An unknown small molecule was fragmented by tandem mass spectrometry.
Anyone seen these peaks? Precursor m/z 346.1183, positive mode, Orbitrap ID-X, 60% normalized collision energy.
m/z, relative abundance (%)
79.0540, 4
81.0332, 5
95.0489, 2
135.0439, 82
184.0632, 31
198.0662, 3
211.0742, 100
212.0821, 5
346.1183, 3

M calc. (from [M+H]+): 346.1183 - 1.0073 = 345.1110 Da
My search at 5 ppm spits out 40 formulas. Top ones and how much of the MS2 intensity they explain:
C10H13F2N9O3 +0.2 ppm, 100%
C20H15N3O3 -0.9 ppm, 100%
C15H16ClN7O +1.6 ppm, 100%
C14H16N7O2P +2.1 ppm, 100%
Parsimony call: C20H15N3O3 (-0.9 ppm, RDBE 15) beats C10H13F2N9O3, which covers the fragments equally but needs more heteroatom kinds.
Can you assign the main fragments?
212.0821 C12H10N3O+, loss of C8H6O2
135.0439 C8H7O2+, loss of C12H9N3O; methylenedioxybenzyl or methoxybenzoyl
81.0332 C5H5O+, loss of C15H11N3O2
79.0540 C6H7+, loss of C14H9N3O3
Spectrum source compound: c1cnc2nc(-c3ccc(NCc4ccc5c(c4)OCO5)cc3)oc2c1, C20H15N3O3.
